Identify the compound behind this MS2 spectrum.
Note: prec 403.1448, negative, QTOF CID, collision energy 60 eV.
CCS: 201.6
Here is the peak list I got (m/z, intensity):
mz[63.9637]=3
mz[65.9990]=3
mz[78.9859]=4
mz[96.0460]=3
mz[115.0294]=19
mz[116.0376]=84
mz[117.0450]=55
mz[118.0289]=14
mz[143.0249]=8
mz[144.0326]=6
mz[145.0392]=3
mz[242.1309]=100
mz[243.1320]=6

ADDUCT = [M-H]-
FORMULA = C19H24N4O4S
GROUPS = amide, sulfone, pyridine, imidazole
SMILES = O=C(NC1CCS(=O)(=O)C1)c1nc(C(=O)N2CCCCCC2)c2ccccn12
